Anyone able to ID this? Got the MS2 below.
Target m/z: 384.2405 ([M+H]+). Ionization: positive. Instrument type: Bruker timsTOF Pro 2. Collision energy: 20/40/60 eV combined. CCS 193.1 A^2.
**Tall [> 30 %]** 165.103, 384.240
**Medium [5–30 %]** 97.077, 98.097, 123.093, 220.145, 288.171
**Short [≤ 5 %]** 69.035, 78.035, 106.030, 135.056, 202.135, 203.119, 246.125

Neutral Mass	383.2321
Precursor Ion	C21H30N5O2+
Fragments	288.171 C16H22N3O2+, 165.103 C9H13N2O+, 97.077 C5H9N2+
Formula	C21H29N5O2
Rdbe	10
Groups	amide, pyridine, piperidine, pyrazole
Smiles	Cc1cc(C)n(C(C)CC(=O)N2CCC(CNC(=O)c3ccccn3)CC2)n1
Name	N-({1-[3-(3,5-dimethyl-1H-pyrazol-1-yl)butanoyl]piperidin-4-yl}methyl)pyridine-2-carboxamide
